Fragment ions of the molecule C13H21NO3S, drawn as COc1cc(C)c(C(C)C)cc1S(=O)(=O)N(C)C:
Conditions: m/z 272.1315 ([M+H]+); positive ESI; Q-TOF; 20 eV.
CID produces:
93.070 3
105.070 7
121.065 28
133.101 17
135.081 5
135.117 3
161.108 3
163.112 13
179.107 25
227.074 100
229.072 6
272.132 17
Collision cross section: 162.2
